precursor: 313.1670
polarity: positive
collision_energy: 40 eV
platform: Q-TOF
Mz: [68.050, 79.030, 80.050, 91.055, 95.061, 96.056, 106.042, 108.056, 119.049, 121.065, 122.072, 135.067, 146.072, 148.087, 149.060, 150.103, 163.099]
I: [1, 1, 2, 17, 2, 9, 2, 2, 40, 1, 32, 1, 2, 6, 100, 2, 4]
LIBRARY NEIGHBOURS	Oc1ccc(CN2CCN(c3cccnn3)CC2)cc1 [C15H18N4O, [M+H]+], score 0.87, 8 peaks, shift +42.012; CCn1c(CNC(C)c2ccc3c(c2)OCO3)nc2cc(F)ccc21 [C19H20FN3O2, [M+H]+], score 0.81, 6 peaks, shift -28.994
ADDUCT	[M+H]+
NEUTRAL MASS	312.1586
FORMULA	C17H20N4O2
SMILES	COC(=O)c1cccc(CN2CCN(c3ncccn3)CC2)c1
NAME	methyl 3-{[4-(pyrimidin-2-yl)piperazin-1-yl]methyl}benzoate
